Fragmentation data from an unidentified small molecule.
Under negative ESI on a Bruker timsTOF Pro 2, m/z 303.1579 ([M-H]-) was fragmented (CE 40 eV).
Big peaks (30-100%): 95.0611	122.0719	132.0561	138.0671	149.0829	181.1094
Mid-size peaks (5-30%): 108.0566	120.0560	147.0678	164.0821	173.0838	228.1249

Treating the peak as [M-H]- leaves a neutral of 303.1579 + 1.0073 = 304.1652 Da.
Searched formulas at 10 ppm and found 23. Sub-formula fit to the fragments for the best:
C14H20N6O2 +1.3 ppm, 100%
C11H21FN6O3 -2.4 ppm, 83%
C12H25N4O3P -4.1 ppm, 83%
C13H24N2O6 +5.7 ppm, 88%
C12H19F3N6 +9.4 ppm, 93%
The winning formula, C14H20N6O2, shows a +1.3 ppm deviation and RDBE 8.
Peak-by-peak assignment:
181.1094 C8H13N4O-, loss of C6H6N2O
149.0829 C7H9N4-, loss of C7H10N2O2
138.0671 C6H8N3O-, loss of C8H11N3O
132.0561 C7H6N3-, loss of C7H13N3O2
122.0719 C6H8N3-, loss of C8H11N3O2
120.0560 C6H6N3-, loss of C8H13N3O2
95.0611 C5H7N2-, loss of C9H12N4O2
Fragments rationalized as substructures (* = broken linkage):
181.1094 *N1CC(OC)CC1c1nc(C)n[nH]1
149.0829 *C1CC(c2nc(C)n[nH]2)N(*)C1
138.0671 *N(*)C(=O)c1cc(CC)n[nH]1
95.0611 *c1cc(CC)n[nH]1
Spectrum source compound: CCc1cc(C(=O)N2CC(OC)CC2c2nc(C)n[nH]2)[nH]n1, C14H20N6O2.
